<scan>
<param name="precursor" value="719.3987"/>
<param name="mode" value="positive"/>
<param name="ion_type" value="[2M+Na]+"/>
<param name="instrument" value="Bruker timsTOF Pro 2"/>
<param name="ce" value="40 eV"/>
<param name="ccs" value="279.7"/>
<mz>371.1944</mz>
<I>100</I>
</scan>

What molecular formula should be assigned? C19H28N2O4
Which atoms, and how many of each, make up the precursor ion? C38H56N4NaO8+
Annotated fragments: 371.1944 C19H28N2NaO4+
